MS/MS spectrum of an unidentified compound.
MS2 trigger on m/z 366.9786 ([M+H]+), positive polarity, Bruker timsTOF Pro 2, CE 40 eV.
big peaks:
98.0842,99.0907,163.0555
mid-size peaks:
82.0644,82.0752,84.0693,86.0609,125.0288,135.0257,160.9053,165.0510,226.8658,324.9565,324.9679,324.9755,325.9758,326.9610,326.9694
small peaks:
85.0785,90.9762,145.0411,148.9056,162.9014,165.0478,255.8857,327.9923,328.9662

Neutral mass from [M+H]+: 366.9786 - 1.0073 = 365.9713 Da.
Allowing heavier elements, C11H15BrN2O3S2 fits at +1.6 ppm (RDBE 5).
Subformula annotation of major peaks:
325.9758 C9H15BrN2O2S2+, loss of C2HO
324.9679 C9H14BrN2O2S2+, loss of ketene (C2H2O)
163.0555 C5H11N2O2S+, loss of C6H5BrOS
160.9053 C4H2BrS+, loss of C7H14N2O3S
99.0907 C5H11N2+, loss of C6H5BrO3S2
98.0842 C5H10N2+, loss of C6H6BrO3S2
84.0693 C4H8N2+, loss of C7H8BrO3S2
Substructure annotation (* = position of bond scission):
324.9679 *N1CCCN(S(=O)(=O)c2ccc(Br)s2)CC1
163.0555 *N1CCCN(S(*)(=O)=O)CC1
160.9053 *c1ccc(Br)s1
99.0907 *N1CCCN(*)CC1
Output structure CC(=O)N1CCCN(S(=O)(=O)c2ccc(Br)s2)CC1, formula C11H15BrN2O3S2.
